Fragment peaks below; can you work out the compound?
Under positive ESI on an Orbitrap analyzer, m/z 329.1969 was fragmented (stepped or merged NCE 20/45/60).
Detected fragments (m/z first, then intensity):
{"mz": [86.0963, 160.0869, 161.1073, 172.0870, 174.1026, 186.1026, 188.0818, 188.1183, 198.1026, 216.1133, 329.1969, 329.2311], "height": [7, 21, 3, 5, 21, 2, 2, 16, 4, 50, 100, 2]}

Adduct [M+H]+ -> M = 329.1969 - 1.0073 = 328.1896 Da
Within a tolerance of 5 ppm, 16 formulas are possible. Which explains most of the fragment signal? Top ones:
C18H24N4O2 -0.9 ppm, 100%
C9H26FN8O2P -1.3 ppm, 84%
C11H21FN10O +3.8 ppm, 93%
Top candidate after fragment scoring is C18H24N4O2 at -0.9 ppm with RDBE 9.
Sub-formulas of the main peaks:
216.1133 C12H14N3O+, loss of C6H11NO
198.1026 C12H12N3+, loss of C6H13NO2
188.1183 C11H14N3+, loss of C7H11NO2
174.1026 C10H12N3+, loss of C8H13NO2
172.0870 C10H10N3+, loss of C8H15NO2
160.0869 C9H10N3+, loss of C9H15NO2
86.0963 C5H12N+, loss of C13H13N3O2
The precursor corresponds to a C18H24N4O2 species with structure Cc1cc(C)c(C#N)c(N2CCOC(C(=O)N3CCCCC3)C2)n1.
